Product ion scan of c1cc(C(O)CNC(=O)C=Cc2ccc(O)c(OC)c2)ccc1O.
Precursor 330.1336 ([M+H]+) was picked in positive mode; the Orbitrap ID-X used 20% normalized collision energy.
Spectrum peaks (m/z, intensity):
peak_mz	norm. int.	annotation
177.0551	999	C10H9O3+
312.1239	90	C18H18NO4+
145.0650	24	C10H9O+
